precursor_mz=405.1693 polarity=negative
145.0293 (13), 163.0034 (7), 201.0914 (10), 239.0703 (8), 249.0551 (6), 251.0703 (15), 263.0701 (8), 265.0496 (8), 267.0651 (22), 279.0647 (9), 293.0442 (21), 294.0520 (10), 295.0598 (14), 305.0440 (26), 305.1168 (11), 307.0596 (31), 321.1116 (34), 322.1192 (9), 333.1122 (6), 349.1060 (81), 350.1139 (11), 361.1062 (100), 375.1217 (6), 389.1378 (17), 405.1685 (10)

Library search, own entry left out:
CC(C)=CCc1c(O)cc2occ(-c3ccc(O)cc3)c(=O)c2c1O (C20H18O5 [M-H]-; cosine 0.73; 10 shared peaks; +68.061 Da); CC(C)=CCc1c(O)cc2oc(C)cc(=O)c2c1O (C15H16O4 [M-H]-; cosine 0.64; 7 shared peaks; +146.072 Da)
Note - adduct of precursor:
[M-H]-
Empirical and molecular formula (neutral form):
C25H26O5
Determine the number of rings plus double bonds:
13
What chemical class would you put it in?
Isoflav-2-enes
Pathway/superclass/class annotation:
Shikimates and Phenylpropanoids; Isoflavonoids
What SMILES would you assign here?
CC(C)=CCc1cc(-c2coc3c(CC=C(C)C)c(O)cc(O)c3c2=O)ccc1O
Structure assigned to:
isolupalbigenin
Source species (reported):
Lupinus luteus, Ulex parviflorus, Ulex airensis, among others
Instrument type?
Orbitrap ID-X
CE:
NCE 60%
